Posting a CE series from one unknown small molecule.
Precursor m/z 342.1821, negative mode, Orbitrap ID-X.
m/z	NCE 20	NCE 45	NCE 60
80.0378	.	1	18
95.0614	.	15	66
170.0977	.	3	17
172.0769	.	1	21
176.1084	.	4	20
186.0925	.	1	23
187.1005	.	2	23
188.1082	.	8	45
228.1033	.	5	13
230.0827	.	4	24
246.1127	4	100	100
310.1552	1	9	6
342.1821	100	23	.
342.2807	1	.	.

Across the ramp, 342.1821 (C19H24N3O3-) is the base peak at the low end and 246.1127 (C14H16NO3-) at the high end.
Name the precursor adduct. [M-H]-. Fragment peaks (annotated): 246.1127 C14H16NO3-, 230.0827 C13H12NO3-, 228.1033 C14H14NO2-, 188.1082 C12H14NO-, 187.1005 C12H13NO-, 186.0925 C12H12NO-, 176.1084 C11H14NO-, 172.0769 C11H10NO-. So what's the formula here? C19H25N3O3. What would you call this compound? methyl 4-(1,5-dimethyl-1H-pyrazol-4-yl)-2,7,7-trimethyl-5-oxo-1,4,5,6,7,8-hexahydro-3-quinolinecarboxylate. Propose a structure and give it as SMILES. COC(=O)C1=C(C)NC2=C(C(=O)CC(C)(C)C2)C1c1cnn(C)c1C.
